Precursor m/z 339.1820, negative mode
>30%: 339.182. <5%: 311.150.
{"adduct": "[M-H]-", "candidate_formulas": "C9H22F2N10O2 (-0.7 ppm), C15H29FO7 (-1.3 ppm), C19H24N4O2 (-1.9 ppm); 19 CHNOPSFCl formulas within 5 ppm", "formula": "C19H24N4O2", "neutral_losses": "C2H4 (ethylene) to 311.150", "groups": "amide; tertiary amine; benzene ring; indole; piperidine", "smiles": "CNC(=O)c1cc2cc(NC(=O)C3CCN(C4CC4)CC3)ccc2[nH]1", "instrument": "Orbitrap ID-X", "collision_energy": "NCE 20%"}
